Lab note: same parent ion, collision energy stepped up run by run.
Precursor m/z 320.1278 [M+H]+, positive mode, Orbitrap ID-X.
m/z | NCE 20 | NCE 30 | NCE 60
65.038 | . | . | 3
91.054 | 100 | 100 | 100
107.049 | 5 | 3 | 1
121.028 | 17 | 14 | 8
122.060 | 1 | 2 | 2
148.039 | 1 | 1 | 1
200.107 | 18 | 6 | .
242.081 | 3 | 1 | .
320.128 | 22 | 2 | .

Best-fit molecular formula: C20H17NO3
SMILES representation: O=C(Nc1ccc(O)cc1)c1ccccc1OCc1ccccc1
Structure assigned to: 2-(benzyloxy)-N-(4-hydroxyphenyl)benzamide
